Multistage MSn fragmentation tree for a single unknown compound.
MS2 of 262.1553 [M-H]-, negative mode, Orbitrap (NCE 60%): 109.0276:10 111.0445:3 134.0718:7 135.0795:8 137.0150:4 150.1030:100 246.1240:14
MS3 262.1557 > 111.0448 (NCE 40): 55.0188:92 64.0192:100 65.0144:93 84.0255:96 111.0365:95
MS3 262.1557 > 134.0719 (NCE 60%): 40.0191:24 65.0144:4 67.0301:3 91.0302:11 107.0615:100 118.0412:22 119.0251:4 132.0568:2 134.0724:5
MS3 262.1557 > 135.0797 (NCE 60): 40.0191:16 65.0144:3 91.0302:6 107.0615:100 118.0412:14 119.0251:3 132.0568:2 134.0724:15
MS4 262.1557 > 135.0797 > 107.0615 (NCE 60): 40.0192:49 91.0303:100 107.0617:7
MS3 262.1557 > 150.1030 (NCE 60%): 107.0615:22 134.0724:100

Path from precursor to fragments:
C14H20N3O2- -(C8H13N3)-> C6H7O2-
C14H20N3O2- -(C7H12O2)-> C7H8N3-
C14H20N3O2- -(C7H11O2)-> C7H9N3- -(CH2N)-> C6H7N2-
C14H20N3O2- -(C6H8O2)-> C8H12N3-
What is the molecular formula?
C14H21N3O2
Top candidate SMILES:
CC(C)(C)c1ncc(NC(=O)C2CCOCC2)cn1
